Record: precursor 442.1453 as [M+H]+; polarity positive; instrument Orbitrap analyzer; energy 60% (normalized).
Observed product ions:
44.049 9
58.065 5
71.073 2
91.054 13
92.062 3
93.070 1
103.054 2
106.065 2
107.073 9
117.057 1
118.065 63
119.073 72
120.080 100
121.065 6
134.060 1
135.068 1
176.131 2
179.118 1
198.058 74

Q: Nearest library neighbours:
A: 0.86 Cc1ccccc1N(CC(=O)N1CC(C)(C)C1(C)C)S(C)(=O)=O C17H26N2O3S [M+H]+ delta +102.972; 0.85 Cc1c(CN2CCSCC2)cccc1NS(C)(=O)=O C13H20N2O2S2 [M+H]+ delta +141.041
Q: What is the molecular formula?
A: C19H27N3O5S2
Q: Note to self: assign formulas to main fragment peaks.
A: 198.058 C9H12NO2S+, 121.065 C8H9O+, 120.080 C8H10N+, 119.073 C8H9N+, 118.065 C8H8N+, 107.073 C7H9N+, 91.054 C7H7+, 44.049 C2H6N+
Q: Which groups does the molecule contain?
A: tertiary amine; aniline nitrogen; sulfonamide; benzene ring
Q: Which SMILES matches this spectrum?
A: CN(CCOc1ccc(NS(C)(=O)=O)cc1)CCc1ccc(NS(C)(=O)=O)cc1
Q: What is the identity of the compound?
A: Dofetilide
